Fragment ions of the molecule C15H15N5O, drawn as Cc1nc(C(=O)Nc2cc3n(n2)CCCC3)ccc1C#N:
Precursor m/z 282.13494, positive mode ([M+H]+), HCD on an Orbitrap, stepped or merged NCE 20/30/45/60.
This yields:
BIG PEAKS [> 30 %]: 135.05519 264.12441 282.13498
MID-SIZE PEAKS [5–30 %]: 90.03372 117.04463 164.08185 222.07758
SMALL PEAKS [≤ 5 %]: 119.06026
